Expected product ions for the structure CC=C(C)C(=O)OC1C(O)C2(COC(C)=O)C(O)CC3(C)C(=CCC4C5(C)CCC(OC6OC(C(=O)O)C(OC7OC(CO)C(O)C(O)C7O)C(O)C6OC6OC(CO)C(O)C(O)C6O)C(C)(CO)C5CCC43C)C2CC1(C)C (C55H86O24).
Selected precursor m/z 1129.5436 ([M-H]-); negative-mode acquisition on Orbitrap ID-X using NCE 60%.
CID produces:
intense (30-100%):
59.013 [C2H3O2-],71.013 [C3H3O2-],85.029 [C4H5O2-],89.024 [C3H5O3-],95.013 [C5H3O2-],99.045 [C5H7O2-],113.024 [C5H5O3-]
moderate (5-30%):
68.998 [C3HO2-],101.024 [C4H5O3-]
